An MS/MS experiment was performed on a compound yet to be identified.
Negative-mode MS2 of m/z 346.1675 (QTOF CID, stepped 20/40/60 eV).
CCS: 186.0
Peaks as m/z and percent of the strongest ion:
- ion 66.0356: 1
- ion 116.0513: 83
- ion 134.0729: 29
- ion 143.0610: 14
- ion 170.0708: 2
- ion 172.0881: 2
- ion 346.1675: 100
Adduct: [M-H]-
Precursor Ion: C20H20N5O-
Fragments: 143.0610 C9H7N2-, 134.0729 C7H8N3-
Formula: C20H21N5O
Rdbe: 13
Groups: benzene ring; pyrazole; pyrimidine
Smiles: c1ccc(-n2nccc2C2OCCC2Nc2ccnc(C3CC3)n2)cc1
